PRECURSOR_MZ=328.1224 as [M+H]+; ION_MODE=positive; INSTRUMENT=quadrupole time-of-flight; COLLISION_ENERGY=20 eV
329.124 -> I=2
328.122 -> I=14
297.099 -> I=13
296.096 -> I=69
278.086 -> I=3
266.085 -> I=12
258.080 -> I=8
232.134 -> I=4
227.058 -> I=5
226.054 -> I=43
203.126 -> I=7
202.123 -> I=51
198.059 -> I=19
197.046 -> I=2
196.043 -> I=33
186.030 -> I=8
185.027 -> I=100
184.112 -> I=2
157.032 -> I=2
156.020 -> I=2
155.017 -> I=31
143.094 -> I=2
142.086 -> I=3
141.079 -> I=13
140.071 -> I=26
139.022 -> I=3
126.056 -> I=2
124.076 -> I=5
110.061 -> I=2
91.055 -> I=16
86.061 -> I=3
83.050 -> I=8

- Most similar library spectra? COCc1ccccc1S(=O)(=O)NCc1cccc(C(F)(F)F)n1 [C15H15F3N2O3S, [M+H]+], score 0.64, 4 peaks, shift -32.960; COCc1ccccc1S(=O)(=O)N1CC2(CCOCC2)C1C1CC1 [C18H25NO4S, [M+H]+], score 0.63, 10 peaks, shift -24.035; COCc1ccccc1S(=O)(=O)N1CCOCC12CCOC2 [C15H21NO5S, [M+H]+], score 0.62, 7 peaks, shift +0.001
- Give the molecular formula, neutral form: C15H21NO5S
- Key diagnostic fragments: 91.055 = benzyl/tropylium
- Elucidated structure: COCc1ccccc1S(=O)(=O)N1CCOC2(CCOC2)C1
